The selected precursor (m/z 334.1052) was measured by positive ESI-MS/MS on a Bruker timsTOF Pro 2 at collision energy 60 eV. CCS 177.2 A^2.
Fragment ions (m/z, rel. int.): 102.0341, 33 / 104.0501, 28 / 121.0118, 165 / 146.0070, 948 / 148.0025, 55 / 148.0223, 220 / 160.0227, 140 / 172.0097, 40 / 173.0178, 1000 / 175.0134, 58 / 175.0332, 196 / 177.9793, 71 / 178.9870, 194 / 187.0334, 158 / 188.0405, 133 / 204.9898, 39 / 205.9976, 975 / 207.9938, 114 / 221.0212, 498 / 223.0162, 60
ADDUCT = [M+H]+
CANDIDATE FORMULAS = C16H19N3OS2 (+2.9 ppm), C8H21ClN5O5P (+3.1 ppm), C17H20NO2PS (+8.1 ppm), C15H18F3NO2S (-9.3 ppm); 72 CHNOPSFCl formulas within 10 ppm
FORMULA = C16H19N3OS2
FRAGMENTS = 221.0212 C10H9N2S2+, 205.9976 C9H6N2S2+, 178.9870 C8H5NS2+, 177.9793 C8H4NS2+, 175.0332 C9H7N2S+, 173.0178 C9H5N2S+, 160.0227 C9H6NS+, 146.0070 C8H4NS+
SMILES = c12c(SCC(=O)N(CC)C3CC3)ncnc1sc1c2CCC1
